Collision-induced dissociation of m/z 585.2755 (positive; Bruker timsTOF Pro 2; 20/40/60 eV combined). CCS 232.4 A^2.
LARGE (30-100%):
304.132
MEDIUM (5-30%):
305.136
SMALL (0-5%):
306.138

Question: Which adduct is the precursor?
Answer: [2M+Na]+
Question: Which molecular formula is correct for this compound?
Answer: C15H20FNO3
Question: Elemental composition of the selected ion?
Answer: C30H40F2N2NaO6+
Question: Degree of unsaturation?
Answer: 6
